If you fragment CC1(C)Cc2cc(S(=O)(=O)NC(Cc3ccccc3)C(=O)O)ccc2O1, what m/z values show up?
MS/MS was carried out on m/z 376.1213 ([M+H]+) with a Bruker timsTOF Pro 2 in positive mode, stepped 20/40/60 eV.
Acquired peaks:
120.0813|1.00 C8H10N+
147.0811|0.39 C10H11O+
211.0422|0.31 C10H11O3S+
103.0542|0.31 C8H7+
163.0754|0.23
91.0542|0.23 C7H7+
119.0867|0.16 C9H11+
132.0578|0.14 C9H8O+
79.0531|0.10 C6H7+
117.0704|0.09 C9H9+
77.0390|0.07 C6H5+
116.0627|0.05 C9H8+
107.0480|0.05 C7H7O+
121.0664|0.04 C8H9O+
CCS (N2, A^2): 192.8
